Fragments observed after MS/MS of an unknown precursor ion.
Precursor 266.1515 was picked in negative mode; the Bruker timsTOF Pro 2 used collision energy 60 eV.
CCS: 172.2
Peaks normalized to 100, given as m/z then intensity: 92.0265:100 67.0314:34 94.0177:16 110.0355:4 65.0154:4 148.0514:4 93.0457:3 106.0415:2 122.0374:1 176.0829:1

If [M-H]- is correct, the neutral compound is 266.1515 + 1.0073 = 267.1588 Da.
Of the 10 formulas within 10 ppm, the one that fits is C13H21N3O3 (+1.8 ppm, RDBE 5).
Can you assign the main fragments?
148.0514 C7H6N3O-, loss of C6H14O2
110.0355 C4H4N3O-, loss of C9H16O2
94.0177 C4H2N2O-, loss of C9H18NO2
92.0265 C4H2N3-, loss of C9H18O3
67.0314 C3H3N2-, loss of C10H17NO3
65.0154 C3HN2-, loss of C10H19NO3
Suggested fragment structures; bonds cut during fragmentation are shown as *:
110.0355 *NC(=O)c1cn[nH]c1
94.0177 *C(=O)c1cn[nH]c1
67.0314 *c1cn[nH]c1
65.0154 *c1cn[nH]c1
Spectrum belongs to N-[(3-ethoxy-1-hydroxy-2,2-dimethylcyclobutyl)methyl]-1H-pyrazole-4-carboxamide (C13H21N3O3); structure given as CCOC1CC(O)(CNC(=O)c2cn[nH]c2)C1(C)C.
